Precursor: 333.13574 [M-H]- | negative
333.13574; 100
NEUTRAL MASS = 334.1430
FORMULA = C19H18N4O2
INSTRUMENT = Orbitrap ID-X
COLLISION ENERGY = NCE 20
